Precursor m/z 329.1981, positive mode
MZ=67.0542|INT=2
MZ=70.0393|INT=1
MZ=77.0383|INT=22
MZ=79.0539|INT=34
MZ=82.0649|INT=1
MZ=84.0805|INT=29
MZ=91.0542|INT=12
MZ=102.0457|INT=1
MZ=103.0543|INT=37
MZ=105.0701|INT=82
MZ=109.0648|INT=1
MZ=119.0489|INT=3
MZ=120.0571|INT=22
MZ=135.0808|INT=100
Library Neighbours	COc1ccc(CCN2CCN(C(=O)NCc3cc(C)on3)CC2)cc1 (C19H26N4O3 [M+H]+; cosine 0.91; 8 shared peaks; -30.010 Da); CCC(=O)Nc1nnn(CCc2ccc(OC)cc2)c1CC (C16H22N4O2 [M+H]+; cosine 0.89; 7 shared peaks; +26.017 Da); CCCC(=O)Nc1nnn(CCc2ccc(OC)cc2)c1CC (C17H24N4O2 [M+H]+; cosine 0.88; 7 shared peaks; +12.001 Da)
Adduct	[M+H]+
Formula	C18H24N4O2
Fragments	135.0808 C9H11O+, 120.0571 C6H6N3+, 105.0701 C8H9+, 103.0543 C8H7+, 91.0542 C7H7+, 84.0805 C5H10N+, 79.0539 C6H7+, 77.0383 C6H5+
Diagnostic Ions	91.0542 = benzyl/tropylium; 84.0805 = tetrahydropyridinium (piperidine type); 77.0383 = phenyl
Groups	amide, methoxy, benzene ring, piperidine
Smiles	COc1ccc(C(C)CC(=O)N2CCC(n3ccnn3)CC2)cc1
Instrument	Bruker timsTOF Pro 2
Collision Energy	60 eV
Ccs	174.3
